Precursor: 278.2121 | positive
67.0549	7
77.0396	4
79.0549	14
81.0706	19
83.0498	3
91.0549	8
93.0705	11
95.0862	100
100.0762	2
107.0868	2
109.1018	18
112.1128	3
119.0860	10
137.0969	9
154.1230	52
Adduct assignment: [M+H]+. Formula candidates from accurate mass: C10H27N7S (-0.1 ppm), C14H28FNO3 (-1.8 ppm), C17H27NO2 (+2.3 ppm), C12H28ClN5 (+5.4 ppm), C10H24FN7O (+7.9 ppm); 6 CHNOPSFCl formulas within 10 ppm. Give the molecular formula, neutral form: C17H27NO2. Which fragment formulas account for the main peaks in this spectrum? 154.1230 C9H16NO+; 95.0862 C7H11+; 81.0706 C6H9+. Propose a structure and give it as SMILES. C=CCC1(NC(=O)CC2CC3CCC2C3)CCOCC1. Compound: 2-{bicyclo[2.2.1]heptan-2-yl}-N-[4-(prop-2-en-1-yl)oxan-4-yl]acetamide. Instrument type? Bruker timsTOF Pro 2. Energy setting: 40 eV. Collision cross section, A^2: 167.3.
